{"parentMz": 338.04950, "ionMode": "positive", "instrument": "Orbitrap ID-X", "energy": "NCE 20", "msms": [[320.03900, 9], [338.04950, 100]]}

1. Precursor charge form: [M+H]+
2. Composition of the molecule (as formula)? C14H16BrN3O2
3. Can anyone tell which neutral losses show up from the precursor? H2O (water) to 320.03900
4. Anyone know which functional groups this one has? alcohol; benzene ring; pyrimidine; aryl bromide
5. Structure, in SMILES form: CC(O)CN(C)c1cc(Oc2ccccc2Br)ncn1
